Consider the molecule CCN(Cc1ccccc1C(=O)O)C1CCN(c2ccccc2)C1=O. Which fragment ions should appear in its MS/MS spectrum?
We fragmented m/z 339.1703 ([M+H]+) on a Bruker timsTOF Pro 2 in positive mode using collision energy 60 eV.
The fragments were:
(204.0809 4%), (194.0736 4%), (162.0919 13%) C10H12NO+, (160.0763 12%) C10H10NO+, (135.0447 100%) C8H7O2+, (134.0609 31%) C8H8NO+, (133.0290 17%) C8H5O2+, (132.0816 6%) C9H10N+, (132.0453 6%) C8H6NO+, (116.0503 27%) C8H6N+, (107.0499 23%) C7H7O+, (106.0658 73%) C7H8N+, (104.0503 11%) C7H6N+, (91.0551 14%) C7H7+, (79.0551 59%) C6H7+, (77.0395 93%) C6H5+, (72.0816 6%) C4H10N+
Collision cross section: 179.9
